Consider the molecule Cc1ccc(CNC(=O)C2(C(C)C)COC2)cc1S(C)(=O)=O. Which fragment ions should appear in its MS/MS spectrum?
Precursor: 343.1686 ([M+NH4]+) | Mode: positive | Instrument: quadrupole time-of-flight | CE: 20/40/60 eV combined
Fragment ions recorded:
+++ above 30% of base peak:
183.048 [C9H11O2S+] / 326.143 [C16H24NO4S+]
++ 5-30%:
104.063 [C8H8+] / 103.055 [C8H7+] / 77.039 [C6H5+] / 91.055 [C7H7+]
+ below 5%:
92.062 [C7H8+] / 120.057 [C8H8O+]
